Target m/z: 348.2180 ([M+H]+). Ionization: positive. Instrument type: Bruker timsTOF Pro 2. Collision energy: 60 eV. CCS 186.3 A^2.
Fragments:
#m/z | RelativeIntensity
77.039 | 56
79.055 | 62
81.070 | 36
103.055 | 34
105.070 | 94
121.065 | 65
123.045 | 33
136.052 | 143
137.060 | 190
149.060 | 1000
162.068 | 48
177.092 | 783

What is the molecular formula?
C20H29NO4
Structural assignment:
CCOC1CC(CCNC(=O)C(C)(C)c2ccc3c(c2)OCCO3)C1
Proposed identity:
2-(2,3-dihydro-1,4-benzodioxin-6-yl)-N-[2-(3-ethoxycyclobutyl)ethyl]-2-methylpropanamide
